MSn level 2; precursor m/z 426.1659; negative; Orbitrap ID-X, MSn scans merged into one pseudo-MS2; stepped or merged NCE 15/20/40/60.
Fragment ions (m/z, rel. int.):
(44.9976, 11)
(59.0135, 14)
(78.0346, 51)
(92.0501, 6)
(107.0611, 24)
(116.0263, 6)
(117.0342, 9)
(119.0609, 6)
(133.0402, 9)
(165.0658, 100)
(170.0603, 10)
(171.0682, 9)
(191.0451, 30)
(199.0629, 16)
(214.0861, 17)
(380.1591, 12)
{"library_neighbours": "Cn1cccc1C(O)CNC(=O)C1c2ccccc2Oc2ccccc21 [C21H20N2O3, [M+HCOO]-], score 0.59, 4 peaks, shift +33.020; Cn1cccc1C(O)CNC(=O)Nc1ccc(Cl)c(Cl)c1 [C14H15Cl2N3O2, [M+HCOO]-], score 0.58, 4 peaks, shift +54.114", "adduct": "[M+HCOO]-", "formula": "C21H23N3O4", "smiles": "COc1ccc(C2C(C(=O)NCc3ccncc3)OCC(=O)N2C2CC2)cc1"}
